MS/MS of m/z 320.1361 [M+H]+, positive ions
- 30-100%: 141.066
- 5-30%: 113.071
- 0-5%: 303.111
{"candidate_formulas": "C10H24F2N3O2PS (-2.1 ppm), C14H17N5O4 (+2.4 ppm), C12H22N3O5P (-2.8 ppm); 21 CHNOPSFCl formulas within 5 ppm", "formula": "C14H17N5O4", "groups": "amide, imide, urea, benzene ring", "smiles": "NC(=O)NC(=O)c1cccc(NC(=O)CN2CCCNC2=O)c1", "instrument": "Orbitrap ID-X", "collision_energy": "NCE 15%"}
